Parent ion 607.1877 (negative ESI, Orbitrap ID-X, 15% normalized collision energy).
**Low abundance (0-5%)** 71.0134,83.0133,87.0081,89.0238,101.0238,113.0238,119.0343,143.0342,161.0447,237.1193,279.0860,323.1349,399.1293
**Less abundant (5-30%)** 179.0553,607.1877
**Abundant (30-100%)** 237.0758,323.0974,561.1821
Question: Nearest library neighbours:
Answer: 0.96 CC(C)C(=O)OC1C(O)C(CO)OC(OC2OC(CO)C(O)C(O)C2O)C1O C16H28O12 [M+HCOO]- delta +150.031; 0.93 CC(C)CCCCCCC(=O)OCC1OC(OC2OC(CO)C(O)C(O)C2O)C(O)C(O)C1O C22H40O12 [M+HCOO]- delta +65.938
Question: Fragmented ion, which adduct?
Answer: [M+HCOO]-
Question: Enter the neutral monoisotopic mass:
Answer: 562.1898
Question: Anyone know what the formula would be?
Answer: C24H34O15
Question: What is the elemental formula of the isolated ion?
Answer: C25H35O17-
Question: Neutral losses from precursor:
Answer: CH2O2 (formic acid from the adduct) to 561.1821
Question: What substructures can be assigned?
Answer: ester; alcohol; methoxy; glycoside; benzene ring
Question: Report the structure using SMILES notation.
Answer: C1(O)C(CO)OC(CO)(OC2OC(CO)C(O)C(O)C2O)C1OC(=O)C=Cc1cc(OC)c(OC)c(OC)c1
Question: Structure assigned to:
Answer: Glomeratose A
Question: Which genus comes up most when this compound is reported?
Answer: Polygala
